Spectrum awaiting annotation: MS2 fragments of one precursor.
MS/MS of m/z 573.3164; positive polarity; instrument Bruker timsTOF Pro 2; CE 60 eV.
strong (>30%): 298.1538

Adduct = [2M+Na]+
Precursor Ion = C30H42N6NaO4+
Formula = C15H21N3O2
Rdbe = 7
Groups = amide; secondary amine; benzene ring; piperazine; morpholine
Smiles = O=C(C1CNCCO1)N1CCNCC1c1ccccc1
